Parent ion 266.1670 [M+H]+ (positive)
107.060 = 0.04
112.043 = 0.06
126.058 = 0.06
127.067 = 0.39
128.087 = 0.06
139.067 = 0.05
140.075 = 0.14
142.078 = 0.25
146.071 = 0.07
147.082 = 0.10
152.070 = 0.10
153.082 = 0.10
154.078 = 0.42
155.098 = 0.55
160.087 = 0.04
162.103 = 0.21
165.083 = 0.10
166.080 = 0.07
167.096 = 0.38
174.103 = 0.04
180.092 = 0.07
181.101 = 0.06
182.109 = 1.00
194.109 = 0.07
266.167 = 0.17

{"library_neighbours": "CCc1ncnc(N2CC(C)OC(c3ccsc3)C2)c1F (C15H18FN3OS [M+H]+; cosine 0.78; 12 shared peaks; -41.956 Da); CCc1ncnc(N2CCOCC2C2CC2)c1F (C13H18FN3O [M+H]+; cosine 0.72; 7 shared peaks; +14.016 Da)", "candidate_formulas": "C16H24ClN (0.0 ppm), C14H20FN3O (+2.6 ppm), C12H25FNO2P (-3.7 ppm), C14H23N3S (-5.8 ppm), C17H19N3 (+6.9 ppm); 9 CHNOPSFCl formulas within 10 ppm", "formula": "C14H20FN3O", "groups": "pyrimidine; aryl fluoride", "smiles": "CCc1ncnc(N(CC2CCOC2)C2CC2)c1F", "instrument": "Bruker timsTOF Pro 2", "collision_energy": "40 eV", "ccs": "160.6"}
